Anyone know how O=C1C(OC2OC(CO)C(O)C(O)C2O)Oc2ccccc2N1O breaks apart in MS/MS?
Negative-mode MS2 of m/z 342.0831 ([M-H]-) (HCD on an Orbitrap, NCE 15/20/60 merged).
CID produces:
m/e  INTENSITY  ion
41.9982  42  CNO-
59.0135  101  C2H3O2-
71.0135  25  C3H3O2-
72.9928  41  C2HO3-
108.0453  35  C6H6NO-
118.0296  28  C7H4NO-
134.0246  999  C7H4NO2-
162.0196  271  C8H4NO3-
180.0301  61  C8H6NO4-
342.0822  61  C14H16NO9-
